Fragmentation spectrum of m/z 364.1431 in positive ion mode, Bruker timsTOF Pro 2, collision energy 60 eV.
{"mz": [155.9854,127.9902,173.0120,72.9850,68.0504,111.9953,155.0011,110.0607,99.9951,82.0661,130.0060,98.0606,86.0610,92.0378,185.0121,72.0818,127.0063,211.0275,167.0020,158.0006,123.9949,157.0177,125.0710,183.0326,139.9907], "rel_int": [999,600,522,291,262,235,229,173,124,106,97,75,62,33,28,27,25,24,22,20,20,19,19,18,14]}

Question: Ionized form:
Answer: [M+H]+
Question: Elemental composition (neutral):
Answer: C18H22ClN3O3
Question: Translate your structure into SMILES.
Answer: Cc1noc(C)c1CNC(=O)c1cnc(OC2CCCCC2)c(Cl)c1
Question: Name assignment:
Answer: 5-chloro-6-(cyclohexyloxy)-N-[(3,5-dimethyl-1,2-oxazol-4-yl)methyl]pyridine-3-carboxamide
